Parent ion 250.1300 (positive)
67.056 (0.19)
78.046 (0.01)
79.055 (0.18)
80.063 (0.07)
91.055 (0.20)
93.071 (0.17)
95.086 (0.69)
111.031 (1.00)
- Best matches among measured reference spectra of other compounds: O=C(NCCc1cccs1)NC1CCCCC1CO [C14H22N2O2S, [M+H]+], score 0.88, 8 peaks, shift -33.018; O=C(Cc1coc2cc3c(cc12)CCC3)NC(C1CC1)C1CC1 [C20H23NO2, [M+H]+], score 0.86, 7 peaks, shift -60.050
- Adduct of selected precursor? [M+H]+
- Identify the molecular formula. C11H15N5O2
- Top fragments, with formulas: 111.031 C3H3N4O+, 95.086 C7H11+, 91.055 C7H7+, 79.055 C6H7+, 67.056 C5H7+
- functional_groups: amide
- Elucidated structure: NC(=O)c1[nH]nnc1NC(=O)CC1=CCCCC1
- Known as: 4-[2-(cyclohex-1-en-1-yl)acetamido]-1H-1,2,3-triazole-5-carboxamide
- Instrument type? Bruker timsTOF Pro 2
- CE: 60 eV
